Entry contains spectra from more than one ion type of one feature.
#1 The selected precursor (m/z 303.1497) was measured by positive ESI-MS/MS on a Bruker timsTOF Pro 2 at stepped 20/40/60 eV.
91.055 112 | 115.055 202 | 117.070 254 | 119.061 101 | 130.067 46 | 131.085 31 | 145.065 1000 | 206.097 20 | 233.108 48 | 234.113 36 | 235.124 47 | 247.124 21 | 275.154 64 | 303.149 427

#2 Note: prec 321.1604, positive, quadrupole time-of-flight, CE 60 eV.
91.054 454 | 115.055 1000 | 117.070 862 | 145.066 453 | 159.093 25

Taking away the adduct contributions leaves 320.1530 from 303.1497 as [M+H-H2O]+, 320.1531 from 321.1604 as [M+H]+.
Which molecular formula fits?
C20H20N2O2
What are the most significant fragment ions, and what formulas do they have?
from the [M+H-H2O]+ precursor, 145.065 C10H9O+; 119.061 C7H7N2+; 117.070 C9H9+; 115.055 C9H7+; 91.055 C7H7+
What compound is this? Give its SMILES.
O=C(Nc1ccccc1N1CCCC1=O)c1ccc2c(c1)CCC2
